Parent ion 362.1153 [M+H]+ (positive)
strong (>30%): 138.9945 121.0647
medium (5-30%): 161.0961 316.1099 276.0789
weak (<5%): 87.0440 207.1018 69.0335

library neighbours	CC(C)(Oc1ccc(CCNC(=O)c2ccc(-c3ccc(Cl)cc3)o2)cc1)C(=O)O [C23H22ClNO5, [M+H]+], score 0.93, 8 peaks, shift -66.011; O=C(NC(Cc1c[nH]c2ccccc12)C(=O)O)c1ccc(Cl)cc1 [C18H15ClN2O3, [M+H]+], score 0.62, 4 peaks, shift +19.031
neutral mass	361.1081
formula	C19H20ClNO4
precursor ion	C19H21ClNO4+
fragments	316.1099 C18H19ClNO2+; 276.0789 C15H15ClNO2+; 161.0961 C11H13O+; 138.9945 C7H4ClO+; 121.0647 C8H9O+; 87.0440 C4H7O2+
name	bezafibrate
smiles	CC(C)(Oc1ccc(CCNC(=O)c2ccc(Cl)cc2)cc1)C(=O)O
instrument	Orbitrap ID-X
collision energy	NCE 30%
